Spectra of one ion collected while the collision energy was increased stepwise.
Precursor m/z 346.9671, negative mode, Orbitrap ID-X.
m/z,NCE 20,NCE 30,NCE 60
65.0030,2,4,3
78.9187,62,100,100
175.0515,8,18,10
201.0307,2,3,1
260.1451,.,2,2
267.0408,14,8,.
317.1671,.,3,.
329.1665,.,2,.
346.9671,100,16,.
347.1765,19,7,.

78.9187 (Br-) becomes the base peak at high energy, while 346.9671 (C14H8BrN2O4-) holds that role at low energy.
1. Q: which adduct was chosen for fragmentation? [M-H]-
2. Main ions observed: 267.0408 C14H7N2O4-; 175.0515 C9H7N2O2-; 78.9187 Br-
3. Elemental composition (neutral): C14H9BrN2O4
4. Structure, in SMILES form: c1(C(=O)Nc2ccc3c(c2)C(=O)N(C)C3=O)ccc(Br)o1
5. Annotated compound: 5-bromo-N-(2-methyl-1,3-dioxo-2,3-dihydro-1H-isoindol-5-yl)furan-2-carboxamide
